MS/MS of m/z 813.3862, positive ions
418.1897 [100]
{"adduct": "[2M+Na]+", "formula": "C18H29N5O3S", "instrument": "Bruker timsTOF Pro 2", "collision_energy": "40 eV", "ccs": "282.8"}
